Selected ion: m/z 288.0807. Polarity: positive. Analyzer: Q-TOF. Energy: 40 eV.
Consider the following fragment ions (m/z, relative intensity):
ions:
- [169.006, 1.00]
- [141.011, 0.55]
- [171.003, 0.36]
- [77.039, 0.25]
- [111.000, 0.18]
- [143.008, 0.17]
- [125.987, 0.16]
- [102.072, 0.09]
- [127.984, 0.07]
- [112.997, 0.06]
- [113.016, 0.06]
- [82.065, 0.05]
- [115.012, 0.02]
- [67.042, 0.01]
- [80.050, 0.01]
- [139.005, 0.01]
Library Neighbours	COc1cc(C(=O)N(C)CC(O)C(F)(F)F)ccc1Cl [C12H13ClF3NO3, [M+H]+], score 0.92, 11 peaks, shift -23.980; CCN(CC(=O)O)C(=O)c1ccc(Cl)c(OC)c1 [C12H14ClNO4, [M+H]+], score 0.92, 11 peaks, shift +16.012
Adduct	[M+H]+
Neutral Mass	287.0724
Candidate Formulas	C9H16F2NO5P (0.0 ppm), C8H19Cl2N5S (-1.4 ppm), C13H15ClFNO3 (+3.4 ppm), C11H17ClF3NS (+4.1 ppm); 40 CHNOPSFCl formulas within 10 ppm
Formula	C13H15ClFNO3
Groups	amide, alcohol, methoxy, benzene ring, pyrrolidine, aryl chloride
Smiles	c1(C(=O)N2CC(F)CC2CO)ccc(Cl)c(OC)c1
Name	[(2S,4S)-1-(4-chloro-3-methoxybenzoyl)-4-fluoropyrrolidin-2-yl]methanol
